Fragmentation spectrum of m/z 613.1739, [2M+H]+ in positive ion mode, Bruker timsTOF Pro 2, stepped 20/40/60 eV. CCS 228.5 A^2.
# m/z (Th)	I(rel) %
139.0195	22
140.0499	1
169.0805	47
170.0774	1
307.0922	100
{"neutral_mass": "306.0838", "formula": "C15H15FN2O2S", "smiles": "O=C(c1c(O)cccc1F)N1CCC(c2nccs2)CC1"}
